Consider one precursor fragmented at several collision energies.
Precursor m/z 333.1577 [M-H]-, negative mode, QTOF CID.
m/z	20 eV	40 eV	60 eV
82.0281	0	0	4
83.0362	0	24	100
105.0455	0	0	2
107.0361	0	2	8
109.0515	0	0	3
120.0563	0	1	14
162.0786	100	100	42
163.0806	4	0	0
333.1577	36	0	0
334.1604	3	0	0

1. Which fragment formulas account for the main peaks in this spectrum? 162.0786 C7H8N5-
2. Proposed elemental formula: C17H18N8
3. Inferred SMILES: Cc1nc2ncnn2c(NCc2ccccc2Cn2cncn2)c1C
